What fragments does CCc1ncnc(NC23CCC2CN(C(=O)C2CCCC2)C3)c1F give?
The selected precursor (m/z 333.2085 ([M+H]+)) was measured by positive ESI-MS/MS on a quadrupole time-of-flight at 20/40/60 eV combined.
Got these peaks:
69.0699 6 C5H9+
79.0543 2 C6H7+
94.0654 5 C6H8N+
96.0812 25 C6H10N+
127.0544 13
142.0781 57 C6H9FN3+
154.0779 3 C7H9FN3+
192.1387 2 C12H18NO+
220.1249 9 C12H15FN3+
237.1513 9 C12H18FN4+
333.2096 100 C18H26FN4O+
Ion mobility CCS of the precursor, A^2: 185.1
